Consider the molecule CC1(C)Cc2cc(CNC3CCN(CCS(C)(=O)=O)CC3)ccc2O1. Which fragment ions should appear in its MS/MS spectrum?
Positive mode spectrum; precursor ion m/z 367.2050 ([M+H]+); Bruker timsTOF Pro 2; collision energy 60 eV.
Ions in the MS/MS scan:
```
(161.0967 100) C11H13O+
(119.0501 54) C8H7O+
(91.0552 37) C7H7+
(143.0863 11) C11H11+
(133.0656 9) C9H9O+
(105.0707 8) C8H9+
(128.0627 6) C10H8+
(133.1020 3) C10H13+
```
Ion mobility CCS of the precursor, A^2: 190.9
